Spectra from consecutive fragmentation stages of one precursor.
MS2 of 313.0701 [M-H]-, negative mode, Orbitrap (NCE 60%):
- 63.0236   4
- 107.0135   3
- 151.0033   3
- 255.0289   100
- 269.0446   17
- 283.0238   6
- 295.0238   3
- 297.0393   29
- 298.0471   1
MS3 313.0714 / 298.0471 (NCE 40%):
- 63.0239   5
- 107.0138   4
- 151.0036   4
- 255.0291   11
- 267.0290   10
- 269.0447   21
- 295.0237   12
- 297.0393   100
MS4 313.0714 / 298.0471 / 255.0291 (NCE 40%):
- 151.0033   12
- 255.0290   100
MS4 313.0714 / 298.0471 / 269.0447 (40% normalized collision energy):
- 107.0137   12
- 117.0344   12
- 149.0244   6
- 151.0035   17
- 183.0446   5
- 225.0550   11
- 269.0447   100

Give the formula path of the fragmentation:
C17H13O6-, minus CH3 gives C16H10O6-, minus C2H3O gives C14H7O5-
C17H13O6-, minus CH3 gives C16H10O6-, minus CHO gives C15H9O5-
{"formula": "C17H14O6", "name": "4'-METHYLCHRYSOERIOL", "smiles": "COc1ccc(-c2cc(=O)c3c(O)cc(O)cc3o2)cc1OC", "main_family": "Asteraceae"}
